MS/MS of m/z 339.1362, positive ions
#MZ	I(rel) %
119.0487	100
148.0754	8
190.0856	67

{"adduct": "[M+H]+", "formula": "C16H22N2O4S", "groups": "carboxylic acid; amide; thioether; benzene ring", "smiles": "CSCCC(NC(=O)CCNC(=O)c1ccc(C)cc1)C(=O)O", "instrument": "Orbitrap ID-X", "collision_energy": "NCE 30"}
